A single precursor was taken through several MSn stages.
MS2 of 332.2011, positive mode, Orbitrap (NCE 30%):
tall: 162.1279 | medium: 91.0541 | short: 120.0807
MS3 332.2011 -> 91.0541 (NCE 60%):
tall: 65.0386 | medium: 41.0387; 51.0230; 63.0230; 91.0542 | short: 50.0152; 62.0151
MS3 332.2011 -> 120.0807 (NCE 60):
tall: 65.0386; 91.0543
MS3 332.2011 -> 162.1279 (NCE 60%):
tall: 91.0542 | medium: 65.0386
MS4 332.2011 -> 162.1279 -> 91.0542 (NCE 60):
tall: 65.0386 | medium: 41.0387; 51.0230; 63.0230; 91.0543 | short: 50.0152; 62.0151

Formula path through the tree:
C23H26NO+ -(C16H19NO)-> C7H7+
C23H26NO+ -(C15H16O)-> C8H10N+
C23H26NO+ -(C12H10O)-> C11H16N+ -(C4H9N)-> C7H7+
Adduct	[M+H]+
Formula	C23H25NO
Class	Naphthalenes
Smiles	CC(C)N(CCC(=O)c1ccc2ccccc2c1)Cc1ccccc1
